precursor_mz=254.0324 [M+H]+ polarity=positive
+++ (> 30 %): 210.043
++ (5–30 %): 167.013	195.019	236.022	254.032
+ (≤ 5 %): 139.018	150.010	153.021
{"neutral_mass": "253.0254", "candidate_formulas": "C9H8N3O4P (-0.5 ppm), C10H8ClN3O3 (-1.2 ppm), C11H3F4N3 (-4.7 ppm), C6H9FN3O5P (-5.0 ppm); 13 CHNOPSFCl formulas within 5 ppm", "formula": "C10H8ClN3O3", "precursor_ion": "C10H9ClN3O3+", "fragments": "236.022 C10H7ClN3O2+; 210.043 C9H9ClN3O+; 195.019 C8H6ClN3O+", "smiles": "COc1cc(C(=O)O)n(-c2ncccc2Cl)n1", "instrument": "Orbitrap ID-X", "collision_energy": "NCE 20"}
